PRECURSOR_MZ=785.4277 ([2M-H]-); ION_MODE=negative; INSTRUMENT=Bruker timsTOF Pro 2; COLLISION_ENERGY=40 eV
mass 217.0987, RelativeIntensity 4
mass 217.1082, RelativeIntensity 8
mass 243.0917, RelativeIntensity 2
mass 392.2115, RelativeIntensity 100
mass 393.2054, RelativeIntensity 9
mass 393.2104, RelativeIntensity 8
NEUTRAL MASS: 393.2165
FORMULA: C22H27N5O2
PRECURSOR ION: C44H53N10O4-
FRAGMENTS: 217.1082 C11H13N4O-
NAME: 6-{2-[(2,6-diethylphenyl)carbamoyl]ethyl}-5,7-dimethylpyrazolo[1,5-a]pyrimidine-3-carboxamide
SMILES: CCc1cccc(CC)c1NC(=O)CCc1c(C)nc2c(C(N)=O)cnn2c1C
